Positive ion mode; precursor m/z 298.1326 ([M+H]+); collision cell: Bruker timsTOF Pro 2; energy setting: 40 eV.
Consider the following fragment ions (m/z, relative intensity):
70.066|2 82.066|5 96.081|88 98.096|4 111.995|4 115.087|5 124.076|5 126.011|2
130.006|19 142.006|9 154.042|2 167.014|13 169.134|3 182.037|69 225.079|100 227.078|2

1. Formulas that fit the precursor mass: C7H20ClN9S (+0.8 ppm), C10H13F2N9 (-2.9 ppm), C14H20ClN3O2 (+3.1 ppm), C12H16F5N3 (-3.8 ppm), C9H20FN5O3S (-5.9 ppm); 28 CHNOPSFCl formulas within 10 ppm
2. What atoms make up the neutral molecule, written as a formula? C14H20ClN3O2
3. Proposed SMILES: CN(C)C(=O)CN1CCC(Oc2cncc(Cl)c2)CC1
4. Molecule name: 2-{4-[(5-chloropyridin-3-yl)oxy]piperidin-1-yl}-N,N-dimethylacetamide
